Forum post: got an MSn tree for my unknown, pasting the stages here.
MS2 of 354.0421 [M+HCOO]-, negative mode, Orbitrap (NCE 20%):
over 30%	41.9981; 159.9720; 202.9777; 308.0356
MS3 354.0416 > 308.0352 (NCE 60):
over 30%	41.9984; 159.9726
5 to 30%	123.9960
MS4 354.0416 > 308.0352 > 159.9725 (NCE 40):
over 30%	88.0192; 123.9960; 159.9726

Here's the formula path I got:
C15H14Cl2N3O3- -(CH2O2)-> C14H12Cl2N3O- -(C8H8N2O)-> C6H4Cl2N-
What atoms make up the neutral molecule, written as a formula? C14H13Cl2N3O. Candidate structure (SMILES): O=C(NCCc1ccncc1)Nc1ccc(Cl)c(Cl)c1.
